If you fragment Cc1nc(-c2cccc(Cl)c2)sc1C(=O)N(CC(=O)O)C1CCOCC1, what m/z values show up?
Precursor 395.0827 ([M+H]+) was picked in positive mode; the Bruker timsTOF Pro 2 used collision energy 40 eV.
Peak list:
INTENSE (above 30% of base peak): 210.0146 [C10H9ClNS+]; 235.9941 [C11H7ClNOS+]; 265.0204 [C12H10ClN2OS+]; 311.0253 [C13H12ClN2O3S+] | MODERATE (5-30%): 154.9723; 207.9992 [C10H7ClNS+]; 254.0045; 267.0347 [C12H12ClN2OS+]; 395.0835 [C18H20ClN2O4S+] | FAINT (below 5%): 138.0114; 351.0924 [C17H20ClN2O2S+]
CCS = 195.6
